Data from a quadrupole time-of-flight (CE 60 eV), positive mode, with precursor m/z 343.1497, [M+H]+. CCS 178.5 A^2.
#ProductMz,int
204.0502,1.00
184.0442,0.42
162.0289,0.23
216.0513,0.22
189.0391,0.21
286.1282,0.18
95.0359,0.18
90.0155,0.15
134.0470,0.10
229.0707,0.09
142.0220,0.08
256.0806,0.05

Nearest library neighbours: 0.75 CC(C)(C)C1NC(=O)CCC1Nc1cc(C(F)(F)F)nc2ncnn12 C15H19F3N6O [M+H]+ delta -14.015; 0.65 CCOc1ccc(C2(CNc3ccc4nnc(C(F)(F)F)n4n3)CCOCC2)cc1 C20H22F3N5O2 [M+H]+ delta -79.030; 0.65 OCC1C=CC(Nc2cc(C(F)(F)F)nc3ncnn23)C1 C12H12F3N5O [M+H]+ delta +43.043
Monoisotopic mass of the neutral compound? 342.1416
Which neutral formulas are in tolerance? C14H28FO4PS (-1.7 ppm), C14H17F3N6O (+2.4 ppm), C18H21F3O3 (-5.4 ppm), C13H19FN6O4 (-8.1 ppm); 62 CHNOPSFCl formulas within 10 ppm
What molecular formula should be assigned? C14H17F3N6O
Major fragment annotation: 286.1282 C12H15F3N5+; 256.0806 C10H9F3N5+; 204.0502 C6H5F3N5+; 189.0391 C6H4F3N4+
Write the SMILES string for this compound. CCC1(CC)CNC(=O)C1Nc1cc(C(F)(F)F)nc2ncnn12
Record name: 4,4-diethyl-3-{[5-(trifluoromethyl)-[1,2,4]triazolo[1,5-a]pyrimidin-7-yl]amino}pyrrolidin-2-one
